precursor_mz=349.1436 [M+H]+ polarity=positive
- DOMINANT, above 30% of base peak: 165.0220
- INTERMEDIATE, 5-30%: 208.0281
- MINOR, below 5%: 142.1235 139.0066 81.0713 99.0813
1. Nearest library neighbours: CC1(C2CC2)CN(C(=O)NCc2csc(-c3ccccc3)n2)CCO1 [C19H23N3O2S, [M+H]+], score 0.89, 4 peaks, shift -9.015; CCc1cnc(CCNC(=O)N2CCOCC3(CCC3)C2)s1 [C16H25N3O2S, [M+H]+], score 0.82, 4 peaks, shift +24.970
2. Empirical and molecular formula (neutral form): C17H21ClN4O2
3. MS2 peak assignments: 208.0281 C9H7ClN3O+, 165.0220 C8H6ClN2+, 142.1235 C8H16NO+
4. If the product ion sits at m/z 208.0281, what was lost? C8H15NO
5. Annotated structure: O=C(NCc1cn2cc(Cl)ccc2n1)N1CCOC2(CCCC2)C1
6. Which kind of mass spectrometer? Bruker timsTOF Pro 2
7. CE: 40 eV
8. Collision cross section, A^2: 186.9
